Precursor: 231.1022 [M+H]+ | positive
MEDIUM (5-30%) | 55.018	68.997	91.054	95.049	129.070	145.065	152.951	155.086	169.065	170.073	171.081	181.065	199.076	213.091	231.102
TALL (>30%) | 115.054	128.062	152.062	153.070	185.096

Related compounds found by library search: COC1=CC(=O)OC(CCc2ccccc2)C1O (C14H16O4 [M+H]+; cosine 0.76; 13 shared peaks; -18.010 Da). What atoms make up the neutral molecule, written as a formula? C14H14O3. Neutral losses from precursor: CH2O2 (formic acid (or H2O + CO)) to 185.096. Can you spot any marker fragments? 91.054 = benzyl/tropylium. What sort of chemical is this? Kavalactones. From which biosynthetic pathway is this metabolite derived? Shikimates and Phenylpropanoids; Styrylpyrones; Kavalactones and derivatives. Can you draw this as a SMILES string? COC1=CC(=O)OC(C=Cc2ccccc2)C1. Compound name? Kawain. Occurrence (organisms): Piper methysticum, Piper majusculum, Piper peltatum, among others. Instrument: Orbitrap ID-X. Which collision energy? NCE 15/20/60 merged.
